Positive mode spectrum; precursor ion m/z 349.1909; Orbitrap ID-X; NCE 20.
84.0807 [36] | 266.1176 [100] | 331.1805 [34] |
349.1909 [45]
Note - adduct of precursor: [M+H]+
Exact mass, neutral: 348.1838
Formula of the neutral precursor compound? C22H24N2O2
Which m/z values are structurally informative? 84.0807 = tetrahydropyridinium (piperidine type)
functional_groups: alcohol, methoxy, secondary amine, benzene ring, pyridine, piperidine
Output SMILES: n1c(-c2ccc(OC)cc2)cc(C(O)C2CCCCN2)c2ccccc12
